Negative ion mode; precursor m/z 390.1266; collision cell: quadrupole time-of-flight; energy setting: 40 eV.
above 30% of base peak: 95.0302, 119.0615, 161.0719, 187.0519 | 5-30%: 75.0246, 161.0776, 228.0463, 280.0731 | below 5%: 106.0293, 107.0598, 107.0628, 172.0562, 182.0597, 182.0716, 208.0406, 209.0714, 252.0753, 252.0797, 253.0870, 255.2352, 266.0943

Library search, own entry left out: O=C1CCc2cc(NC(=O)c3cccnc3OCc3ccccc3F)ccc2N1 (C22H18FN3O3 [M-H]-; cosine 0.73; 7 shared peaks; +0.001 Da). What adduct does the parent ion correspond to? [M-H]-. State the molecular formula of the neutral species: C22H18FN3O3. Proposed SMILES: O=C1CCc2ccc(NC(=O)c3cccnc3OCc3ccccc3F)cc2N1.
